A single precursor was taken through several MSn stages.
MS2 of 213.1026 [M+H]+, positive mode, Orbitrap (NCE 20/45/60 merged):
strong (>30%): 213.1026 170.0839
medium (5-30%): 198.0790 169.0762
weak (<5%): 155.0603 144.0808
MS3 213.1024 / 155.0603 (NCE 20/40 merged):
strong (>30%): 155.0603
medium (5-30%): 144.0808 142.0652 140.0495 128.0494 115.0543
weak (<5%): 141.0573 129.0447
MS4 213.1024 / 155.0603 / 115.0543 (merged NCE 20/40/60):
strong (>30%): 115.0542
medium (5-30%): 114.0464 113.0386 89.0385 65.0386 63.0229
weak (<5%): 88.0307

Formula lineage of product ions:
C13H13N2O+, minus C3H6O gives C10H7N2+, minus CN2 gives C9H7+
Question: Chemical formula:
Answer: C13H12N2O
Question: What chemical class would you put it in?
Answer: Alkaloids and derivatives > Harmala alkaloids
Question: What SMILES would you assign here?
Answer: c1cnc(C)c2[nH]c3cc(OC)ccc3c12
Question: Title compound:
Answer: Harmine
Question: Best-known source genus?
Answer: Peganum
